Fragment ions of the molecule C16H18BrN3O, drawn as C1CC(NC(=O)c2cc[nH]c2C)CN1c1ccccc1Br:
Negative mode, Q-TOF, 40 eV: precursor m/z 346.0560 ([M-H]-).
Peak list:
over 30% | 80.0510 [C5H6N-]
5 to 30% | 104.0369 [C6H4N2-], 105.0458 [C6H5N2-]
up to 5% | 78.9209 [Br-], 98.0048, 105.0738, 194.0438
Ion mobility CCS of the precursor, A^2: 180.4
